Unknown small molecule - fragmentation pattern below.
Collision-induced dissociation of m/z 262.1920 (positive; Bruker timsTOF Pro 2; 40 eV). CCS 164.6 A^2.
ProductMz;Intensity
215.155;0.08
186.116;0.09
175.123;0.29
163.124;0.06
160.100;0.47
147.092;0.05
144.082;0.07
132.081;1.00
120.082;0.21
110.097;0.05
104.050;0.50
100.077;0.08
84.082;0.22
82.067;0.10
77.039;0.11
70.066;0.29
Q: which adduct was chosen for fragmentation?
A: [M+H]+
Q: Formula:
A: C15H23N3O
Q: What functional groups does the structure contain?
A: alcohol; secondary amine; tertiary amine; aniline nitrogen; benzene ring; piperazine; pyrrolidine
Q: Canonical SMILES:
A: C1CN(CC2(O)CCNC2)CCN1c1ccccc1
Q: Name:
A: 3-[(4-phenylpiperazin-1-yl)methyl]pyrrolidin-3-ol
